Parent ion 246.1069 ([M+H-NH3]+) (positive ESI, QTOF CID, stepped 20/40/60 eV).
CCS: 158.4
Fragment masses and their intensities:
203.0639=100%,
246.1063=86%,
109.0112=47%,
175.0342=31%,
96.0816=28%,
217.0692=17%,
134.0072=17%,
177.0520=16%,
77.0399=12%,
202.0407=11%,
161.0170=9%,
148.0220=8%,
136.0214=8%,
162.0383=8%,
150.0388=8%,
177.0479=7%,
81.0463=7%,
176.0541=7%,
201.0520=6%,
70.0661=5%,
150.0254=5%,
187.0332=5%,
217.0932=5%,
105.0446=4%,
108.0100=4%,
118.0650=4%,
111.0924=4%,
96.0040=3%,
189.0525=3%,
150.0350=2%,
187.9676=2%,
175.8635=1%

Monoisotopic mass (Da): 262.1252. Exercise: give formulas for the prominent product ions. 217.0692 C11H11N3S+, 203.0639 C11H11N2S+, 175.0342 C9H7N2S+, 161.0170 C8H5N2S+, 148.0220 C8H6NS+, 134.0072 C7H4NS+, 96.0816 C6H10N+, 77.0399 C6H5+. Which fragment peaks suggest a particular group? 77.0399 = phenyl. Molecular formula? C13H18N4S. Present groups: primary amine, tertiary amine, benzene ring, piperazine, thiazole. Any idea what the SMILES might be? NCCN1CCN(c2nc3ccccc3s2)CC1.
